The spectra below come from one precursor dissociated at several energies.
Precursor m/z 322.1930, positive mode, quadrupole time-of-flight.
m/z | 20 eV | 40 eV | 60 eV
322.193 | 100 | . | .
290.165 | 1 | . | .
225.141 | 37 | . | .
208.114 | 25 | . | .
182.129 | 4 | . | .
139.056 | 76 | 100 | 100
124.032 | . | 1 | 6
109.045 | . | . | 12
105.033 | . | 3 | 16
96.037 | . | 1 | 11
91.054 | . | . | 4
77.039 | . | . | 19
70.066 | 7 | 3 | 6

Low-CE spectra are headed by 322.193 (C17H25FN3O2+); high-CE spectra are headed by 139.056 (C8H8FO+).
adduct	[M+H]+
fragments	225.141 C12H18FN2O+; 208.114 C12H15FNO+; 139.056 C8H8FO+; 109.045 C7H6F+; 105.033 C7H5O+; 96.037 C6H5F+; 77.039 C6H5+
formula	C17H24FN3O2
smiles	COc1ccc(CN2CCN(C(=O)C3CCCN3)CC2)cc1F
